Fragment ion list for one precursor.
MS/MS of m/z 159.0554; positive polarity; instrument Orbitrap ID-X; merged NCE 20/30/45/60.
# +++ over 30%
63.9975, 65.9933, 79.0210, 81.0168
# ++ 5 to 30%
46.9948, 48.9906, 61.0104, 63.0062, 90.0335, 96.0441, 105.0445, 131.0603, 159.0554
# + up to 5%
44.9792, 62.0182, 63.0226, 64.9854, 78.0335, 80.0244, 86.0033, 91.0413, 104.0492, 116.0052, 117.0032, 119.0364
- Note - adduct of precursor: [M+H-H2O]+
- Losses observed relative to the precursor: CO (carbon monoxide) to 131.0603
- Chemical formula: C9H8N2O2
- SMILES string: Cc1nc(C(=O)O)c2ccccn12
- Title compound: 3-methylimidazo[1,5-a]pyridine-1-carboxylic acid
